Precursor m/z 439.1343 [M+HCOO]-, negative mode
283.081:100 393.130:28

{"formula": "C17H17F3N6O2", "fragments": "393.130 C17H16F3N6O2-; 283.081 C12H10F3N4O-", "groups": "nitrile; urea; pyridine; pyrrolidine; trifluoromethyl", "smiles": "N#CCCCNC(=O)N1CCC(c2nc(-c3ccccn3)no2)(C(F)(F)F)C1", "instrument": "Bruker timsTOF Pro 2", "collision_energy": "20 eV", "ccs": "193.6"}
